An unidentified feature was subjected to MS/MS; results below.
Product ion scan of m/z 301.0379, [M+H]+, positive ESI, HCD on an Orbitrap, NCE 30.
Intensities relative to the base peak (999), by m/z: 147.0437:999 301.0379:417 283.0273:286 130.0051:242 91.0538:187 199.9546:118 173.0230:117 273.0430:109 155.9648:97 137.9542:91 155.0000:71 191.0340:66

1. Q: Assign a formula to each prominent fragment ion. 283.0273 C15H8ClN2O2+, 273.0430 C14H10ClN2O2+, 173.0230 C10H5O3+, 147.0437 C9H7O2+
2. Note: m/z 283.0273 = C15H8ClN2O2+
3. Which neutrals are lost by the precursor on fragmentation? H2O (water) to 283.0273, CO (carbon monoxide) to 273.0430
4. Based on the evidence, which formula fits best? C15H9ClN2O3
5. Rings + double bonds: 12
6. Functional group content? amide, benzene ring, pyridine, aryl chloride
7. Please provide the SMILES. O=C(Nc1ccc(Cl)cn1)c1cc(=O)c2ccccc2o1
